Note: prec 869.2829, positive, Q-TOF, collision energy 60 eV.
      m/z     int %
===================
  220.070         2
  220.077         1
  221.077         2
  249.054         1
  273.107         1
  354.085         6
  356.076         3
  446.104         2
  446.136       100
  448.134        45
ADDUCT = [2M+Na]+
FORMULA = C22H22ClN5O2
FRAGMENTS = 446.136 C22H22ClN5NaO2+
SMILES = O=C(NCc1ccc(OCc2cccnc2)cc1)c1nc(N2CCCC2)ncc1Cl
